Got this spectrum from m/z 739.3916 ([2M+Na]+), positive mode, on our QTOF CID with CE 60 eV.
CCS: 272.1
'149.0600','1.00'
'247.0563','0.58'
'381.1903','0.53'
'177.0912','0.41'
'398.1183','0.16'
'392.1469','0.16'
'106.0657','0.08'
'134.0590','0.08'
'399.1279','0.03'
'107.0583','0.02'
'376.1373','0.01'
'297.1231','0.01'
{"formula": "C19H26N4O3", "rdbe": "9", "smiles": "CC(C)c1noc(C(NC(=O)c2cccn2C2CC2)C2CCOCC2)n1"}
